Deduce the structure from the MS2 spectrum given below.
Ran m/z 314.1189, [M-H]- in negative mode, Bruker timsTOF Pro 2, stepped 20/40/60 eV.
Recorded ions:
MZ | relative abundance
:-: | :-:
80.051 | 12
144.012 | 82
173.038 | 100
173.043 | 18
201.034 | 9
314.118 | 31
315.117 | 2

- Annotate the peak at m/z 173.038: C6H9N2O2S-
- Assign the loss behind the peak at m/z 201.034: C6H11NO
- Proposed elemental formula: C13H21N3O4S
- Substructures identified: amide; alcohol; sulfonamide
- Can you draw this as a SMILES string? CNC(=O)c1cc(S(=O)(=O)N(C)C2(CO)CCC2)cn1C
